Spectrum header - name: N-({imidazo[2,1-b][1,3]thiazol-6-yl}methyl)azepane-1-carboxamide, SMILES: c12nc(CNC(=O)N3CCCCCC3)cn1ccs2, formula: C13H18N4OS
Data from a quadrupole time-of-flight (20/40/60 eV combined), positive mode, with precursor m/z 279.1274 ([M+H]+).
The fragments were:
137.017 (100, C6H5N2S+), 180.023 (68, C7H6N3OS+), 111.002 (18), 100.113 (16, C6H14N+), 279.128 (14, C13H19N4OS+), 126.092 (6, C7H12NO+), 98.097 (2, C6H12N+)
CCS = 164.0
